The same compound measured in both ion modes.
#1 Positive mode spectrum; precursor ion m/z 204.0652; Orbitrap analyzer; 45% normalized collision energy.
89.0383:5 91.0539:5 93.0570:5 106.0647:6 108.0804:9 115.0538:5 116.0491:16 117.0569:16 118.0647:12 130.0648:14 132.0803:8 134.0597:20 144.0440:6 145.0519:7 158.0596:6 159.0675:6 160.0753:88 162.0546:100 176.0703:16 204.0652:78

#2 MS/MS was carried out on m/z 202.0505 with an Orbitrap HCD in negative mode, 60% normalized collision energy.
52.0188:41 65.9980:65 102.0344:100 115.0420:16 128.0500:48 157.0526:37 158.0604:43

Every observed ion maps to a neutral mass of 203.0579 from 204.0652 as [M+H]+, 203.0578 from 202.0505 as [M-H]-.
1. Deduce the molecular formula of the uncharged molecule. C11H9NO3
2. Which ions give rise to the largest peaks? from the [M+H]+ precursor, 176.0703 C10H10NO2+, 162.0546 C9H8NO2+, 160.0753 C10H10NO+, 117.0569 C8H7N+, 116.0491 C8H6N+
3. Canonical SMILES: Cn1c(C(=O)O)cc(=O)c2ccccc21
4. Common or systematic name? 1-Methyl-4-oxo-1,4-dihydroquinoline-2-carboxylic acid
